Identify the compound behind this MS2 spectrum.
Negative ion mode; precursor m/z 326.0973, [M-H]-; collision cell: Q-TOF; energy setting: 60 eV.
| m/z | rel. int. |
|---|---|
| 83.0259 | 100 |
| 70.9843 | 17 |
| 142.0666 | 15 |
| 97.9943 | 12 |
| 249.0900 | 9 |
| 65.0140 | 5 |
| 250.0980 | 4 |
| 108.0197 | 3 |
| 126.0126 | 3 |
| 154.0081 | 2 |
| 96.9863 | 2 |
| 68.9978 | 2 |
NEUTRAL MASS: 327.1041
FORMULA: C17H17N3O2S
GROUPS: amide; benzene ring; thiazole
NAME: N-[4-(4-phenyl-1,2,3,6-tetrahydropyridine-1-carbonyl)-1,3-thiazol-2-yl]acetamide
SMILES: CC(=O)Nc1nc(C(=O)N2CC=C(c3ccccc3)CC2)cs1
